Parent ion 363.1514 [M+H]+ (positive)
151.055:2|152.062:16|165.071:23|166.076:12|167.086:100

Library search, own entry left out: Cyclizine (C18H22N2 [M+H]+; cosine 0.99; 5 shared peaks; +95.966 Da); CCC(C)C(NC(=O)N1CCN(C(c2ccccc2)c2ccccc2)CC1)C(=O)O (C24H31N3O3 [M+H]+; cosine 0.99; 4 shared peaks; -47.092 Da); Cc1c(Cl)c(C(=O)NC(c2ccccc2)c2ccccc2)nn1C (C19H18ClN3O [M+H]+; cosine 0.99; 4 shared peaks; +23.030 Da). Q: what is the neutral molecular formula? C22H19FN2O2. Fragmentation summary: 166.076 C13H10+. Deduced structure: O=C(CNC(=O)c1ccc(F)cc1)NC(c1ccccc1)c1ccccc1. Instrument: Bruker timsTOF Pro 2. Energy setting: stepped 20/40/60 eV. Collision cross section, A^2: 256.1.
